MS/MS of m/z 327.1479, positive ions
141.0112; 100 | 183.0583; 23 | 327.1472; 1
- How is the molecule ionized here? [M+H]+
- So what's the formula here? C16H23ClN2O3
- Major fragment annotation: 183.0583 C10H12ClO+, 141.0112 C7H6ClO+
- Structure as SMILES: CC(C)Oc1ccc(CN2CCOC(C)C2C(N)=O)cc1Cl
- Instrument: Bruker timsTOF Pro 2
- CE: 20 eV
- Collision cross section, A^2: 180.9
